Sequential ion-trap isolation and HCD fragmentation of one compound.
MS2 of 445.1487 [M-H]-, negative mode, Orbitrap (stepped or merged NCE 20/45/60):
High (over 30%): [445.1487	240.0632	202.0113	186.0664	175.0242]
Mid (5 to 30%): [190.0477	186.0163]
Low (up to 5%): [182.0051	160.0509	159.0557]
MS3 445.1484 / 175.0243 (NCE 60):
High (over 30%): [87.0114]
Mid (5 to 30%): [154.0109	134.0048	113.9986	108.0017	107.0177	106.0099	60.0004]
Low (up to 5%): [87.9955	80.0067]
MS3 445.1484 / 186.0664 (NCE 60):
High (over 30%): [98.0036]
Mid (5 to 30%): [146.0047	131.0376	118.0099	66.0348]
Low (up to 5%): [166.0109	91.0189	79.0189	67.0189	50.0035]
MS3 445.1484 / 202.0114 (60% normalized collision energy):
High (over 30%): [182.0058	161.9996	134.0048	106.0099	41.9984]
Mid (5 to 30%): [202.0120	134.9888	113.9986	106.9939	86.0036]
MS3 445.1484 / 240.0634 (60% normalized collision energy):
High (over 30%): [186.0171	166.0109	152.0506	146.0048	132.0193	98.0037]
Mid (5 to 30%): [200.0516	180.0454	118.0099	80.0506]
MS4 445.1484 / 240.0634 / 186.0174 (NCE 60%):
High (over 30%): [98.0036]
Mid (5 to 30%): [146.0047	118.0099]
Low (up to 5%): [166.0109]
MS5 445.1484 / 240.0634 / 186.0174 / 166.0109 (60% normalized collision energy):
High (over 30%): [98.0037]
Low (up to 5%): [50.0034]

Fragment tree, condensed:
C22H20F3N4O3-, minus C12H12F3NO2 gives C10H8N3O-
Which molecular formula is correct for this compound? C22H21F3N4O3. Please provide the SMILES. COc1ccc(C(F)(F)F)cc1NC(=O)C1CCCN(c2ccc(-c3ccco3)nn2)C1.
